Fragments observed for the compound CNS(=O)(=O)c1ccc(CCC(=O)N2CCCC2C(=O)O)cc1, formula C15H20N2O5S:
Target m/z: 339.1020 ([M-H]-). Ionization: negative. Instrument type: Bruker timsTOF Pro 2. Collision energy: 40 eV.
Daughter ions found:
93.996 / 4
114.056 / 100
132.082 / 5
167.017 / 6
196.044 / 14
224.039 / 23
